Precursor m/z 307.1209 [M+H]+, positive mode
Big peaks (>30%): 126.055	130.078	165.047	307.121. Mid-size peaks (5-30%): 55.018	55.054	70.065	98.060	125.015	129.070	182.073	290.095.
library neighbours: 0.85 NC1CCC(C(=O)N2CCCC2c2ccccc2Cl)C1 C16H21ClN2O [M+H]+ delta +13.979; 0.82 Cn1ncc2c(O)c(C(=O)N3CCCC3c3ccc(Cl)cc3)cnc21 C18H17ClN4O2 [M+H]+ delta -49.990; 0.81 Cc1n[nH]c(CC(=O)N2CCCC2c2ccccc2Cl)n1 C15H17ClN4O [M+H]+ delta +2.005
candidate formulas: C13H22O6S (-0.3 ppm), C16H19ClN2O2 (+0.4 ppm), C11H19ClF4N2O (+4.6 ppm); 21 CHNOPSFCl formulas within 5 ppm
formula: C16H19ClN2O2
fragments: 165.047 C10H10Cl+, 130.078 C10H10+, 126.055 C6H8NO2+
smiles: O=C1CC(C(=O)N2CCCC2c2ccc(Cl)cc2)CCN1
instrument: Orbitrap ID-X
collision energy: stepped or merged NCE 20/30/60
